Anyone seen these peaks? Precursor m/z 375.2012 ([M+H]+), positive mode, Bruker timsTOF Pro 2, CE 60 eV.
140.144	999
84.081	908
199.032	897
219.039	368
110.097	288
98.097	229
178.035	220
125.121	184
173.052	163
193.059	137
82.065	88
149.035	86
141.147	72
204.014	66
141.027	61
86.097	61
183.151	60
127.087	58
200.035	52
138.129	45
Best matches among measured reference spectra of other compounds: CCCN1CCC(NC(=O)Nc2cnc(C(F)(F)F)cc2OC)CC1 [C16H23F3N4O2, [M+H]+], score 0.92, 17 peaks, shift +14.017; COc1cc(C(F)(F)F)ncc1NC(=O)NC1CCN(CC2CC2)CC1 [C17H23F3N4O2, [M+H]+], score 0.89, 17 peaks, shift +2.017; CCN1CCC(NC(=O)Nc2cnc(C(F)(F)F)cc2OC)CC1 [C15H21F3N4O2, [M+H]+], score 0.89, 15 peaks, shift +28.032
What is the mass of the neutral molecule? 374.1930
Which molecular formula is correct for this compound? C17H25F3N4O2
Proposed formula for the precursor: C17H26F3N4O2+
Fragment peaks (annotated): 219.039 C8H6F3N2O2+, 199.032 C8H5F2N2O2+, 178.035 C6H5F3N2O+, 140.144 C9H18N+, 125.121 C8H15N+, 110.097 C7H12N+, 98.097 C6H12N+, 84.081 C5H10N+
Translate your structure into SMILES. COc1cc(C(F)(F)F)ncc1NC(=O)NC1CCN(CC(C)C)CC1
